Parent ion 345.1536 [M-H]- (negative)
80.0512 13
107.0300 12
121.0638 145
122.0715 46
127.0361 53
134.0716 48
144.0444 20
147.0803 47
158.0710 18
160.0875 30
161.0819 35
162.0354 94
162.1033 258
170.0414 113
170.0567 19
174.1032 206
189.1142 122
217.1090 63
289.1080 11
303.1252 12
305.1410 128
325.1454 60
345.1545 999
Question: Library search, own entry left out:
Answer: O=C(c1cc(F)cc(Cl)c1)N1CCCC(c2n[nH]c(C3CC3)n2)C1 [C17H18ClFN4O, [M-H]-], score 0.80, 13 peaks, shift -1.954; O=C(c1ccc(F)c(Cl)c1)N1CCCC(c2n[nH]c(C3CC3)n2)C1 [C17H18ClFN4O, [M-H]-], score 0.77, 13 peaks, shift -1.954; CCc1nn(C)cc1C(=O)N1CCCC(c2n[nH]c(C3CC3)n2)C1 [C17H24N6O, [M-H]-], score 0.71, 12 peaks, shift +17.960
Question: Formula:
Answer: C18H20F2N4O
Question: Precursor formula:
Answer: C18H19F2N4O-
Question: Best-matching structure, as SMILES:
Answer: N1(C(=O)c2cccc(C(F)F)c2)CCCC(c2n[nH]c(C3CC3)n2)C1
Question: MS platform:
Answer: Bruker timsTOF Pro 2
Question: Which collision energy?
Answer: 40 eV
Question: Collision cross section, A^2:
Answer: 178.6
